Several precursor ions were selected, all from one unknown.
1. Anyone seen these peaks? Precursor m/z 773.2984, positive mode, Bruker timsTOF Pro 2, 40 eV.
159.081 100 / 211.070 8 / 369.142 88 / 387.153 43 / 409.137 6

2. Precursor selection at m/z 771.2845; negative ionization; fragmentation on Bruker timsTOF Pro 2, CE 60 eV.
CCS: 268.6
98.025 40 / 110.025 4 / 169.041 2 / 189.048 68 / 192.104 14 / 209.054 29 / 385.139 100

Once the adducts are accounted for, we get 386.1456 from 773.2984 as [2M+H]+, 386.1459 from 771.2845 as [2M-H]-.
Empirical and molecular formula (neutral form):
C18H21F3N2O4
What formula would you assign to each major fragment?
from the [2M+H]+ precursor, 387.153 C18H22F3N2O4+; 369.142 C18H20F3N2O3+; 211.070 C7H10F3N2O2+
Candidate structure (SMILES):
Cc1cccc(CC(CNC(=O)C2CC(=O)N(CC(F)(F)F)C2)C(=O)O)c1
